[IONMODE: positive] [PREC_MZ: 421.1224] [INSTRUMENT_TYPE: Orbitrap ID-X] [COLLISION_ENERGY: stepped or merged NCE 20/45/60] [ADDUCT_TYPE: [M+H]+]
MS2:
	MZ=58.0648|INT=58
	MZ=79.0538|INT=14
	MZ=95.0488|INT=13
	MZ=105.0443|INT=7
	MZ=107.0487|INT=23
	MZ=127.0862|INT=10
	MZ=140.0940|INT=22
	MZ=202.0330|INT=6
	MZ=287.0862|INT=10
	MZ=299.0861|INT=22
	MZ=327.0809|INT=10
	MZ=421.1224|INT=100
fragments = 299.0861 C13H16FN2O3S+, 140.0940 C7H12N2O+, 107.0487 C7H7O+, 79.0538 C6H7+, 58.0648 C3H8N+
formula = C20H21FN2O5S
rdbe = 11
groups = amide; sulfonamide; benzene ring; morpholine; aryl fluoride
smiles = O=C(COc1ccccc1)N1CC2CN(S(=O)(=O)c3ccc(F)cc3)CC(C1)O2
